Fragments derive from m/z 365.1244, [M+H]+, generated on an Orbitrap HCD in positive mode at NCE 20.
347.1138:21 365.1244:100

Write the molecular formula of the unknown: C19H16N4O4. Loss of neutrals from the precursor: H2O (water) to 347.1138. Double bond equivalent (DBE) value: 14. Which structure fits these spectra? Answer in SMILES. O=C(O)c1ccccc1Nc1cc(C)nc(Nc2cccc(C(=O)O)c2)n1.
